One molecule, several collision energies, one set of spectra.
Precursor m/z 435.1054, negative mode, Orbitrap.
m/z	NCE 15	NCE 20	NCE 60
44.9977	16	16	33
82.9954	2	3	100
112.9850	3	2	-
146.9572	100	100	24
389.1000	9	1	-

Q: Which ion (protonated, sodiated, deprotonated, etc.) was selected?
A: [M+HCOO]-
Q: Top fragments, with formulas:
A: 82.9954 C4H3S-
Q: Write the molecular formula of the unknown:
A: C19H22N2O3S2
Q: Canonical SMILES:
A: C1CCCC1C(=O)Nc1ccc2c(c1)CCCN2S(=O)(=O)c1cccs1
